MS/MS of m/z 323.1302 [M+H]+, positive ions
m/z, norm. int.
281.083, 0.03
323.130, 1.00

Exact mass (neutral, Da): 322.1230
State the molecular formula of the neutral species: C18H15FN4O
Compound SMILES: CCCn1cnc2ccc(-c3noc(-c4ccccc4F)n3)cc21
Known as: 6-[5-(2-FLUOROPHENYL)-1,2,4-OXADIAZOL-3-YL]-1-PROPYL-1H-1,3-BENZODIAZOLE
Instrument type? Orbitrap ID-X
Which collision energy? NCE 20
